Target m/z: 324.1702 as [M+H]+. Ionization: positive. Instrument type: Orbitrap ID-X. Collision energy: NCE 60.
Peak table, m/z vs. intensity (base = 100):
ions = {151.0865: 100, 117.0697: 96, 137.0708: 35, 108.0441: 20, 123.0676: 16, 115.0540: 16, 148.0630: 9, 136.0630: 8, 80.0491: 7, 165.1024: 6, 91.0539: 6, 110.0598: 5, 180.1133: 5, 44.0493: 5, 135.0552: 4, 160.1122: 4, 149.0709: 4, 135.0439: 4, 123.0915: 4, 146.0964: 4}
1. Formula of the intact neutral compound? C19H21N3O2
2. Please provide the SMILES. COc1cc(N2CCN(C3Cc4ccccc4C3)CC2=O)ccn1
